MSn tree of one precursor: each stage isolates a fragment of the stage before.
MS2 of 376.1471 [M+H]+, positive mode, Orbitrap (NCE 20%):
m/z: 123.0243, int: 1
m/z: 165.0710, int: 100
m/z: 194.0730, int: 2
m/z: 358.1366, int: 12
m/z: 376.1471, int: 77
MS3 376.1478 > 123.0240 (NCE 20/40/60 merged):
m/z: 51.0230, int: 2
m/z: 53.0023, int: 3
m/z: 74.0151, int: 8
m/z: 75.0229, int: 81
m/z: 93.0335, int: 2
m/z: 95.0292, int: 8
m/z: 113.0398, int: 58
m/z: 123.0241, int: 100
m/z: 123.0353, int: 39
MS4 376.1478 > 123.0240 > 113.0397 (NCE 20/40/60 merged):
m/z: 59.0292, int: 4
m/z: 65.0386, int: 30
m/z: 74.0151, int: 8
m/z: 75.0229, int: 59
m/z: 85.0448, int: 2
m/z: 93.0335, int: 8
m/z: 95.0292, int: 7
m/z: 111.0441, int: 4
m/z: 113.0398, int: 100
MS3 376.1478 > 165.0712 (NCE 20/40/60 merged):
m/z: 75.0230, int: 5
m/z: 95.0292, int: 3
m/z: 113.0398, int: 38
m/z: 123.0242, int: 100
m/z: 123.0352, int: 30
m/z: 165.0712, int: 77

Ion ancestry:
C21H24ClFNO2+ -(C14H20ClNO)-> C7H4FO+
C21H24ClFNO2+ -(C11H14ClNO)-> C10H10FO+
- Formula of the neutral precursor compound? C21H23ClFNO2
- What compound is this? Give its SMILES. O=C(CCCN1CCC(O)(c2ccc(Cl)cc2)CC1)c1ccc(F)cc1
- Putative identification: haloperidol
